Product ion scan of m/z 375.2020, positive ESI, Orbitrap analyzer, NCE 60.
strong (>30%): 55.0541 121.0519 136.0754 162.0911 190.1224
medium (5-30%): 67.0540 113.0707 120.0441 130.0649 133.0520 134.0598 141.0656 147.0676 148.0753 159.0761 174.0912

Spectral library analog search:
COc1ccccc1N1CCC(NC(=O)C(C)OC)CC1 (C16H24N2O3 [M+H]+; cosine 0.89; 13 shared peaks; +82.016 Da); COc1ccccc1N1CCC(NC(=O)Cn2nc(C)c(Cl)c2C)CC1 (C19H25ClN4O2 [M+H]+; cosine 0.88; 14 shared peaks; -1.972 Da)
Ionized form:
[M+H]+
Possible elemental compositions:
C11H30N6O6S (-0.1 ppm), C13H27N8O3P (+0.9 ppm), C18H30O8 (+1.8 ppm), C19H26N4O4 (-1.8 ppm), C12H26N10O2S (-3.7 ppm); 33 CHNOPSFCl formulas within 5 ppm
Molecular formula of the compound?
C19H26N4O4
Give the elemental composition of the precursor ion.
C19H27N4O4+
Single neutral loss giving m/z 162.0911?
C9H15N3O3
Count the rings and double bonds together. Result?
9
Tentative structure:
COc1ccccc1N1CCC(NC(=O)CN2C(=O)NC(C)(C)C2=O)CC1
